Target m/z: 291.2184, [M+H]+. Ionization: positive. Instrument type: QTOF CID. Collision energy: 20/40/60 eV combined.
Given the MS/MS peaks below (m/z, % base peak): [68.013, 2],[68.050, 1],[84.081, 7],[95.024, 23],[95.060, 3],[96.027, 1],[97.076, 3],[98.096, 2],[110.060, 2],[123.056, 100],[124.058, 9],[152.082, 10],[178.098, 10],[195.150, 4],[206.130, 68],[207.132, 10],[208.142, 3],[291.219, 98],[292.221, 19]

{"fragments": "206.130 C11H16N3O+; 123.056 C6H7N2O+; 95.024 C4H3N2O+", "neutral_losses": "C5H11N (piperidine) to 206.130", "diagnostic_ions": "84.081 = tetrahydropyridinium (piperidine type)", "formula": "C16H26N4O", "rdbe": "6", "smiles": "CCn1ccnc1C(=O)N1CCCC(N2CCCCC2)C1"}
